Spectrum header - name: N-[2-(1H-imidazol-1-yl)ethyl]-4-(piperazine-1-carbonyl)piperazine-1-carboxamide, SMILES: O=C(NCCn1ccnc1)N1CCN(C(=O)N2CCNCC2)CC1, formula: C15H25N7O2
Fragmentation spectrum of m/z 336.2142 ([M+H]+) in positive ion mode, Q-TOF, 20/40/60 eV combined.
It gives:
strong (>30%): 113.0715 [C5H9N2O+] 268.1773 [C12H22N5O2+] 336.2146 [C15H26N7O2+]
medium (5-30%): 70.0290 [C3H4NO+] 70.0654 [C4H8N+] 85.0761 [C4H9N2+] 156.1133 [C7H14N3O+] 182.0933 [C8H12N3O2+]
weak (<5%): 71.0611 [C3H7N2+]
Ion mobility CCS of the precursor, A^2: 173.3
